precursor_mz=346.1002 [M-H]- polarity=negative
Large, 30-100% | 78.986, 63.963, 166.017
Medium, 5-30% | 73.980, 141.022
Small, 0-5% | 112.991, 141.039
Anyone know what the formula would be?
C14H22ClN3O3S
Total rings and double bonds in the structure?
5
What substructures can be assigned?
amide, sulfone, pyrazole, aryl chloride
Proposed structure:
CCC(CC)(CNC(=O)c1[nH]nc(C2CC2)c1Cl)S(C)(=O)=O
Proposed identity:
4-chloro-3-cyclopropyl-N-(2-ethyl-2-methanesulfonylbutyl)-1H-pyrazole-5-carboxamide
Instrument:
Bruker timsTOF Pro 2
CE:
60 eV
CCS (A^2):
183.0
